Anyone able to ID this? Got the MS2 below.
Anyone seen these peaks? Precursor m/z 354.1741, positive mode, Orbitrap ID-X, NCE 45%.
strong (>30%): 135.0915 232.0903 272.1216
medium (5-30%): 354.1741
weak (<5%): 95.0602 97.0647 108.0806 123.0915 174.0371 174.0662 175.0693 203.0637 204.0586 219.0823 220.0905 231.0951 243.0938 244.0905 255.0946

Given [M+H]+, one obtains M = 354.1741 - 1.0073 = 353.1668 Da.
Only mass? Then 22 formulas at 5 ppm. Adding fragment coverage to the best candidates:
C17H25FN3O2P -0.1 ppm, 98%
C19H23N5S -1.7 ppm, 97%
C13H22F3N5O3 -1.8 ppm, 98%
C16H24FN5OS -4.9 ppm, 100%
Candidate C19H23N5S preferred (-1.7 ppm, RDBE 11); candidates such as C16H24FN5OS achieve the same coverage only with more heteroatom kinds.
Going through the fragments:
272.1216 C15H18N3S+, loss of C4H6N2
244.0905 C13H14N3S+, loss of C6H10N2
232.0903 C12H14N3S+, loss of C7H10N2
174.0371 C10H8NS+, loss of C9H16N4
135.0915 C8H11N2+, loss of C11H13N3S
Rough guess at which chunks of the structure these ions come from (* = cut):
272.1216 *CC1CN(c2nc(C)nc3sc4c(c23)CCCC4)C1
135.0915 *CC(C*)Cn1cc(C)cn1
What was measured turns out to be Cc1cnn(CC2CN(c3nc(C)nc4sc5c(c34)CCCC5)C2)c1, i.e. C19H23N5S.
